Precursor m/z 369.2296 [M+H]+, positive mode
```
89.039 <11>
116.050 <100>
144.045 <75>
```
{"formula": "C21H28N4O2", "fragments": "144.045 C9H6NO+; 116.050 C8H6N+", "smiles": "O=C(CN1CCN(C(=O)c2ccc3cc[nH]c3c2)CC1)NC1CCCCC1", "name": "N-cyclohexyl-2-[4-(1H-indole-6-carbonyl)piperazin-1-yl]acetamide", "instrument": "Bruker timsTOF Pro 2", "collision_energy": "60 eV", "ccs": "206.2"}
